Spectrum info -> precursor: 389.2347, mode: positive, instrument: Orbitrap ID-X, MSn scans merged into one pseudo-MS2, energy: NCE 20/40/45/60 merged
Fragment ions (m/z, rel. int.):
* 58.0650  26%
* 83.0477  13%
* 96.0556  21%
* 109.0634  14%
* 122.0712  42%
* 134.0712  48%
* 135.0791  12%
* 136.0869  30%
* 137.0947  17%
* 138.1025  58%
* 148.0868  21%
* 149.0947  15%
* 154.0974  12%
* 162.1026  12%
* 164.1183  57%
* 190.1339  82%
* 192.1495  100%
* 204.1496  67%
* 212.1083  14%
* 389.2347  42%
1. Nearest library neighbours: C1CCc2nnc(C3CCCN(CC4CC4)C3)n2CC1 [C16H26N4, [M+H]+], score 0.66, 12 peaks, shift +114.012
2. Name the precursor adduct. [M+H]+
3. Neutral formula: C21H29FN4O2
4. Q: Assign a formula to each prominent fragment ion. 204.1496 C12H18N3+; 192.1495 C11H18N3+; 190.1339 C11H16N3+
5. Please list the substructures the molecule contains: alcohol, tertiary amine, benzene ring, piperidine, aryl fluoride
6. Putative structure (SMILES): n12c(nnc1C1CCCN(CC(O)COc3ccccc3F)C1)CCCCC2
